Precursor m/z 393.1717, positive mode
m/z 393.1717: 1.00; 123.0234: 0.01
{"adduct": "[M+H]+", "formula": "C22H21FN4O2", "smiles": "COc1ccc(-c2ccc(N3CCN(C(=O)c4cccc(F)c4)CC3)nn2)cc1", "instrument": "Orbitrap ID-X", "collision_energy": "20% (normalized)"}
